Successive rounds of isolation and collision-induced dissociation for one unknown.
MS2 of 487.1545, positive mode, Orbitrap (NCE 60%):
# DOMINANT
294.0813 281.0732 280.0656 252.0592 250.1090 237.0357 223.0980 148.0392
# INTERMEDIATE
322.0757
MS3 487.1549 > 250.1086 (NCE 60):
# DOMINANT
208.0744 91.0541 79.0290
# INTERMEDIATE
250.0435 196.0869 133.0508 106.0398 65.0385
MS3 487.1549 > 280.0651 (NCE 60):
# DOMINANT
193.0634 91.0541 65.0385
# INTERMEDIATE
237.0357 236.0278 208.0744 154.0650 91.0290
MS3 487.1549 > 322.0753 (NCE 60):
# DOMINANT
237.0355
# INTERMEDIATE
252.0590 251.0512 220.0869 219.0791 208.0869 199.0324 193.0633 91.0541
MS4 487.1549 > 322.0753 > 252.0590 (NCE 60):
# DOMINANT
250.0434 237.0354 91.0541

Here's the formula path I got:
C25H23N6O3S+ -(C11H11NO3S)-> C14H12N5+
C25H23N6O3S+ -(C11H13NO3)-> C14H10N5S+
C25H23N6O3S+ -(C9H11NO2)-> C16H12N5OS+
Adduct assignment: [M+H]+
Which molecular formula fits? C25H22N6O3S
Proposed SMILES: CCOC(=O)c1ccccc1NC(=O)CSc1nnc2c3cc(-c4ccc(C)cc4)nn3ccn12
